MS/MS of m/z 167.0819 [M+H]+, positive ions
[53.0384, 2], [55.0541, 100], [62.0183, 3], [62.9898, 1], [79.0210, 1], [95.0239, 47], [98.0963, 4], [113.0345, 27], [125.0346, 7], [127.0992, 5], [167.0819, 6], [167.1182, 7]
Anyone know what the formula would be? C8H10N2O2. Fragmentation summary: 125.0346 C5H5N2O2+; 113.0345 C4H5N2O2+; 95.0239 C4H3N2O+; 55.0541 C4H7+. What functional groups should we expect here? carboxylic acid; pyrazole. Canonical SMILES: n1(CC2CC2)nccc1C(=O)O. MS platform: Orbitrap ID-X. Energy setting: NCE 30.
